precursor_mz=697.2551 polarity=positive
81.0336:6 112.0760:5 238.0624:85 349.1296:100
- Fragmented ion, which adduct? [2M+H]+
- Formula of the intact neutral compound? C19H16N4O3
- Precursor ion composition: C38H33N8O6+
- Which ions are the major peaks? 349.1296 C19H17N4O3+, 238.0624 C13H8N3O2+, 112.0760 C6H10NO+, 81.0336 C5H5O+
- Tentative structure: CN(Cc1ccco1)C(=O)Nc1ccc(Oc2cccc(C#N)c2)nc1
- MS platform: Bruker timsTOF Pro 2
- Which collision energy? 20/40/60 eV combined
- CCS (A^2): 258.2
